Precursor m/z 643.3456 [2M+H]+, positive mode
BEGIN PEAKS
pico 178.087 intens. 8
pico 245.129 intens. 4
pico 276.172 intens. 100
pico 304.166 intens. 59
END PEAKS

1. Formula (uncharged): C16H23N3O4
2. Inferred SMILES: CC(C)Cc1cc(C(=O)N2CCN(C)C(=O)C2CO)cc(O)n1
3. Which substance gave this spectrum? 4-[2-hydroxy-6-(2-methylpropyl)pyridine-4-carbonyl]-3-(hydroxymethyl)-1-methylpiperazin-2-one
4. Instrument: Bruker timsTOF Pro 2
5. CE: 60 eV
6. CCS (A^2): 247.8
